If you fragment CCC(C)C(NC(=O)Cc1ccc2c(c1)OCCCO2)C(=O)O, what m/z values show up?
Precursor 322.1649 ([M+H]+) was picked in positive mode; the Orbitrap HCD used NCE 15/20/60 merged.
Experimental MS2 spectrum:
strong (>30%): 86.0962 132.1018 135.0439 163.0754 276.1592 322.1647
medium (5-30%): 44.0493 69.0696 117.0697 304.1543
weak (<5%): 107.0489 123.0438
